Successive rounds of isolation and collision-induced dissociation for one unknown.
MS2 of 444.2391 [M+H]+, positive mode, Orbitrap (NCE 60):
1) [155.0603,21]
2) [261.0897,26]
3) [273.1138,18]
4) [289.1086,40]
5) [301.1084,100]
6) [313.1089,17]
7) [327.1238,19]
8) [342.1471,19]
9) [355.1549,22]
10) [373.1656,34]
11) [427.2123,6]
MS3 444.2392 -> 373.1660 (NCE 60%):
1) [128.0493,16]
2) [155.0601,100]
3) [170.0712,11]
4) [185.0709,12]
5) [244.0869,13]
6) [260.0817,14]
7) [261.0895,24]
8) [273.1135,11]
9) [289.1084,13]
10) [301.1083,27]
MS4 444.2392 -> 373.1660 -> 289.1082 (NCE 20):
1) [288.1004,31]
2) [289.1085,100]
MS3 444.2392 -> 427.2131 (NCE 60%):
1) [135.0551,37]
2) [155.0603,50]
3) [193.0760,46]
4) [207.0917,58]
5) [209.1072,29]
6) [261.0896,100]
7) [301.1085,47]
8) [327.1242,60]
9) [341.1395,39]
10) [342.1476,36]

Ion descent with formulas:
C26H30N5O2+ -(C4H9N)-> C22H21N4O2+ -(C5H8O)-> C17H13N4O+
C26H30N5O2+ -(H3N)-> C26H27N4O2+
{"formula": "C26H29N5O2", "smiles": "CC1(COc2ccc3c(c2)ncn3-c2ccc3cccc(N4CCC(N)CC4)c3n2)COC1", "name": "Crenolanib"}
